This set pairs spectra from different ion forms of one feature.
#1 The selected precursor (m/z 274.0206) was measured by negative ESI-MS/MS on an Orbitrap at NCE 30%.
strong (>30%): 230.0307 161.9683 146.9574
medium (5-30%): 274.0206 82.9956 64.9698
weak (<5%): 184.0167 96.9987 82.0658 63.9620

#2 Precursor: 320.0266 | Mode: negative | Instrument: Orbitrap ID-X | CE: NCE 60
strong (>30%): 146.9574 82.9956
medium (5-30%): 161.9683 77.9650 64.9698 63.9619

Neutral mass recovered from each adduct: 275.0279 from 274.0206 as [M-H]-, 275.0284 from 320.0266 as [M+HCOO]-.
What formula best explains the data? C10H13NO4S2. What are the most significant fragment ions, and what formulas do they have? from the [M+HCOO]- precursor, 161.9683 C4H4NO2S2-; 146.9574 C4H3O2S2-; 82.9956 C4H3S-; 64.9698 HO2S-; 63.9619 O2S-. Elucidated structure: O=C(O)C1CCN(S(=O)(=O)c2cccs2)CC1.
